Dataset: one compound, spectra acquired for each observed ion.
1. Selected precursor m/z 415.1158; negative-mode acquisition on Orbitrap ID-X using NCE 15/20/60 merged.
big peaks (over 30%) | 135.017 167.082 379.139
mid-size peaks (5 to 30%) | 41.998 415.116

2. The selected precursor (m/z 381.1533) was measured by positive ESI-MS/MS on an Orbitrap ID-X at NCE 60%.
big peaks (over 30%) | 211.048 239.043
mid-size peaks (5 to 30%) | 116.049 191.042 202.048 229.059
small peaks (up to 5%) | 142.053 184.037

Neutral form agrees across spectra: 380.1464 from 415.1158 as [M+Cl]-, 380.1460 from 381.1533 as [M+H]+.
{"formula": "C18H19F3N4O2", "fragments": "from the [M+Cl]- precursor, 379.139 C18H18F3N4O2-; 167.082 C8H11N2O2-; 135.017 C4H2F3N2-; 41.998 CNO-", "smiles": "CNC(=O)C1(NC(=O)c2cccc(-n3nccc3C(F)(F)F)c2)CCCC1"}
